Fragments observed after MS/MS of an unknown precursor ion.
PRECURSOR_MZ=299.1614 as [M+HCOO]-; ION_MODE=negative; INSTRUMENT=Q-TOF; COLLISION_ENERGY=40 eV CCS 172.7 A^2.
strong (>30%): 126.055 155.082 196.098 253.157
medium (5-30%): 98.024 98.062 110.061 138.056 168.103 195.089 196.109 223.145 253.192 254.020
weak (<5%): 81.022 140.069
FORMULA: C13H22N2O3
SMILES: CCN1CC(C(=O)NC2(C)CCOC2C)CC1=O
